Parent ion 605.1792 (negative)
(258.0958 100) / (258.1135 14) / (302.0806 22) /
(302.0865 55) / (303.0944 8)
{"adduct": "[2M-H]-", "formula": "C16H17NO3S", "precursor_ion": "C32H33N2O6S2-", "fragments": "302.0865 C16H16NO3S-, 258.0958 C15H16NOS-", "groups": "carboxylic acid; amide; benzene ring; thiophene", "smiles": "CCC(C(=O)NCc1ccc(C(=O)O)s1)c1ccccc1", "name": "5-[(2-phenylbutanamido)methyl]thiophene-2-carboxylic acid", "instrument": "Bruker timsTOF Pro 2", "collision_energy": "20 eV", "ccs": "241.5"}
